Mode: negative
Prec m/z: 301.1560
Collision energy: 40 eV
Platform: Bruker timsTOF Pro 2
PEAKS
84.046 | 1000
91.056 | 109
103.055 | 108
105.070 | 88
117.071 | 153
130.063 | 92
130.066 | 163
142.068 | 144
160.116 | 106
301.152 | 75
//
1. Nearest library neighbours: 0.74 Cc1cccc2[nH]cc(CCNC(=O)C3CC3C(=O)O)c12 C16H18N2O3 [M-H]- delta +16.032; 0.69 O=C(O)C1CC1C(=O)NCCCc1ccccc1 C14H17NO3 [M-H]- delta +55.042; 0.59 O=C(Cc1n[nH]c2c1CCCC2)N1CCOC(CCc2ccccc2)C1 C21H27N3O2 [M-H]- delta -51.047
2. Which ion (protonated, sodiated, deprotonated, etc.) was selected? [M-H]-
3. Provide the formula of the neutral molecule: C17H22N2O3
4. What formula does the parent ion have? C17H21N2O3-
5. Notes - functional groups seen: carboxylic acid; amide; tertiary amine; benzene ring
6. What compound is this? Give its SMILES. O=C(O)C1CC1C(=O)NCCCN1CCc2ccccc2C1
7. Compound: 2-{[3-(1,2,3,4-tetrahydroisoquinolin-2-yl)propyl]carbamoyl}cyclopropane-1-carboxylic acid
